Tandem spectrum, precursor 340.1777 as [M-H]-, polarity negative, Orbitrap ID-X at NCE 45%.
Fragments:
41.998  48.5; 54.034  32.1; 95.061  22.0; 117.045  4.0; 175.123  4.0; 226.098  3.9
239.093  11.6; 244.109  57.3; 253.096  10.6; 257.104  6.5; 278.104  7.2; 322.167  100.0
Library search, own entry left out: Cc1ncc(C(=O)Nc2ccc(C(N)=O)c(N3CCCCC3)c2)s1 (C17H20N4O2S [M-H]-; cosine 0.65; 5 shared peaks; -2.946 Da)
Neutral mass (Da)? 341.1852
Formulas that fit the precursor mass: C18H23N5O2 (-0.6 ppm), C15H32FNO2S2 (-2.6 ppm), C13H23F4N5O (+3.2 ppm); 15 CHNOPSFCl formulas within 5 ppm
Assigned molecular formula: C18H23N5O2
Give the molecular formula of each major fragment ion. 322.167 C18H20N5O-, 278.104 C15H12N5O-, 257.104 C13H13N4O2-, 244.109 C13H14N3O2-, 239.093 C13H11N4O-, 95.061 C5H7N2-, 54.034 C3H4N-, 41.998 CNO-
Which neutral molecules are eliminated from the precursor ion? H2O (water) to 322.167
Proposed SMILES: Cc1cc(C(=O)Nc2ccc(C(N)=O)c(N3CCCCC3)c2)n(C)n1
